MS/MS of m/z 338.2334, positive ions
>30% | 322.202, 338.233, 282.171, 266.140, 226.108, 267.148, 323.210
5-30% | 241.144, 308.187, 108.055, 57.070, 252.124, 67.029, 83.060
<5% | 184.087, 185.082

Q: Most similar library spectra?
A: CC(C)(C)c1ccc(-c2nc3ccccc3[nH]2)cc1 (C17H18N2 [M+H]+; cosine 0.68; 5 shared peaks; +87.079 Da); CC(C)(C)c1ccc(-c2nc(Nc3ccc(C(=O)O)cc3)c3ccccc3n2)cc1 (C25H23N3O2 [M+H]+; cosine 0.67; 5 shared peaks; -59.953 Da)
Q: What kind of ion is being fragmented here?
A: [M+H]+
Q: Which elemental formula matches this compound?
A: C20H27N5
Q: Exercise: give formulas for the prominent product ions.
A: 322.202 C19H24N5+; 282.171 C16H20N5+; 267.148 C15H17N5+; 266.140 C15H16N5+; 226.108 C12H12N5+
Q: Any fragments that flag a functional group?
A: 57.070 = butyl cation
Q: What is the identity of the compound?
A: N-butyl-2-(4-tert-butylphenyl)-5-methyl-[1,2,4]triazolo[1,5-a]pyrimidin-7-amine
Q: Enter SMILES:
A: CCCCNc1cc(C)nc2nc(-c3ccc(C(C)(C)C)cc3)nn12
Q: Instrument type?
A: Orbitrap ID-X
Q: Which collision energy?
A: NCE 60%
